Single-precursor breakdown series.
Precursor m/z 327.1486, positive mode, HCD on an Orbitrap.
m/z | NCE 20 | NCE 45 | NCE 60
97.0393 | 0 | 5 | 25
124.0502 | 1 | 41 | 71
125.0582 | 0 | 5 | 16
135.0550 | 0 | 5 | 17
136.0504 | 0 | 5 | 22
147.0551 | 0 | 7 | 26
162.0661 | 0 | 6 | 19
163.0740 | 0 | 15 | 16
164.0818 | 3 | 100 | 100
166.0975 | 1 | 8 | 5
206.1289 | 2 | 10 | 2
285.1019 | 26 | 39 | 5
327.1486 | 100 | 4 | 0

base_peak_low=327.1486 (C14H23N4O3S+); base_peak_high=164.0818 (C8H10N3O+)
1. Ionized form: [M+H]+
2. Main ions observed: 285.1019 C11H17N4O3S+; 206.1289 C11H16N3O+; 164.0818 C8H10N3O+; 163.0740 C8H9N3O+; 162.0661 C8H8N3O+; 147.0551 C8H7N2O+; 136.0504 C6H6N3O+; 135.0550 C7H7N2O+
3. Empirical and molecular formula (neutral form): C14H22N4O3S
4. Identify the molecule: N-[1-(3-PROPOXYPYRAZIN-2-YL)PYRROLIDIN-3-YL]CYCLOPROPANESULFONAMIDE
5. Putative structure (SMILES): c1(OCCC)nccnc1N1CCC(NS(=O)(=O)C2CC2)C1
